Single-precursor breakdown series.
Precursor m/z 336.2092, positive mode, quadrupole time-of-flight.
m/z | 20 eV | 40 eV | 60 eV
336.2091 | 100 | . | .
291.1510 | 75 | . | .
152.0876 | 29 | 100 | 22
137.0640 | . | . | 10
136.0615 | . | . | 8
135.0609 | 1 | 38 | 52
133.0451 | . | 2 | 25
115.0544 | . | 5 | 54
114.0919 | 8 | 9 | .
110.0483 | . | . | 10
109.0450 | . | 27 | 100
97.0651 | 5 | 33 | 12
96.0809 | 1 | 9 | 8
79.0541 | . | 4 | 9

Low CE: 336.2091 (C18H27FN3O2+) most intense. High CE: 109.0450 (C7H6F+) most intense.
Adduct	[M+H]+
Fragments	291.1510 C16H20FN2O2+; 152.0876 C9H11FN+; 135.0609 C9H8F+; 133.0451 C9H6F+; 115.0544 C9H7+; 109.0450 C7H6F+; 97.0651 C6H9O+
Formula	C18H26FN3O2
Smiles	CN(C)C1(CNC(=O)NC2CC2c2cccc(F)c2)CCOCC1
